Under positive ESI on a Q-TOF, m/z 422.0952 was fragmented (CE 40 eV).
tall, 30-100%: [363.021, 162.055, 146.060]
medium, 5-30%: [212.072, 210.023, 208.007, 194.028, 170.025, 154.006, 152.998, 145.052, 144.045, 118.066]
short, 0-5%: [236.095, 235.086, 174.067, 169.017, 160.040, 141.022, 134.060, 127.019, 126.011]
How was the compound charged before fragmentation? [M+H]+. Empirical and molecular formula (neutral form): C19H20ClN3O4S. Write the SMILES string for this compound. CC(C)NC(=O)c1ccc(Cl)c(NS(=O)(=O)c2ccc3c(c2)CCC(=O)N3)c1.
